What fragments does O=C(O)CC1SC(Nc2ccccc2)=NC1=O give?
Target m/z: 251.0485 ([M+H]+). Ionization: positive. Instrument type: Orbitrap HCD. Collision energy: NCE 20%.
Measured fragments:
# tall
233.0382 [C11H9N2O2S+]	251.0485 [C11H11N2O3S+]
# medium
119.0604 [C7H7N2+]	205.0432 [C10H9N2OS+]
# short
86.9899 [C3H3OS+]
